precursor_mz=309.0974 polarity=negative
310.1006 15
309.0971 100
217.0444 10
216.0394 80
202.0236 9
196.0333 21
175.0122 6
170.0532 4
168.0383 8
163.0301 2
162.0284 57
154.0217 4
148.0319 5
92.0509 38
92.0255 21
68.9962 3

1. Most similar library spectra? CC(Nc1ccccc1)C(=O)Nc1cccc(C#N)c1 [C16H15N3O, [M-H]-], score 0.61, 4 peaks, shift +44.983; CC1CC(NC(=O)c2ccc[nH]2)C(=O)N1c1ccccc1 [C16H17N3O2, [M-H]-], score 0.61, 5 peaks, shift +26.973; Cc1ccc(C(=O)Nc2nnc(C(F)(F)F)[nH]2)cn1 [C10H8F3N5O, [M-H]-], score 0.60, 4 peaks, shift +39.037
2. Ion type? [M-H]-
3. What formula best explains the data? C14H13F3N4O
4. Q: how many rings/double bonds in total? 9
5. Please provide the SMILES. c1cccc(NC(=O)C(C)Nc2nccc(C(F)(F)F)n2)c1
6. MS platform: Bruker timsTOF Pro 2
7. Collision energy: stepped 20/40/60 eV
8. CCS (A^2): 170.4
